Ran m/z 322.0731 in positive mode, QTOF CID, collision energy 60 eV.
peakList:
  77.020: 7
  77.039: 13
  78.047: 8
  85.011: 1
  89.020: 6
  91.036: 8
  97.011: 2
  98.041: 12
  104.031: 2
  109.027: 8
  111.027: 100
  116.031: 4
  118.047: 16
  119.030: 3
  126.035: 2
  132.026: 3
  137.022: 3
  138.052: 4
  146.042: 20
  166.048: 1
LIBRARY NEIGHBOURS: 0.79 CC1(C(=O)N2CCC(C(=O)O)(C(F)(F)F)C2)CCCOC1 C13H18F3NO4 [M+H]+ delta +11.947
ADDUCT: [M+H]+
NEUTRAL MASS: 321.0646
CANDIDATE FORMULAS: C13H14F3NO3S (+3.7 ppm), C19H15NS2 (+3.8 ppm), C7H15Cl2F2N7O (-7.8 ppm), C10H10F3N5O4 (-8.3 ppm); 70 CHNOPSFCl formulas within 10 ppm
FORMULA: C13H14F3NO3S
FRAGMENTS: 118.047 C5H6F2N+; 111.027 C6H7S+; 91.036 C4H5F2+
RDBE: 6
SMILES: C1CN(C(=O)Cc2ccc(C)s2)CC1(C(=O)O)C(F)(F)F
